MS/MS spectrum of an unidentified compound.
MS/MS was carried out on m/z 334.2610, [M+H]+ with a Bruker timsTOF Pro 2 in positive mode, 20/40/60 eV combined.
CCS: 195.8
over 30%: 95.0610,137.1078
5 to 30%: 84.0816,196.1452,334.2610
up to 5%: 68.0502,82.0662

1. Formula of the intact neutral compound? C18H31N5O
2. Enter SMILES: Cc1nn(C(C)C)cc1CN1CCN(C(=O)C2CCCN2C)CC1
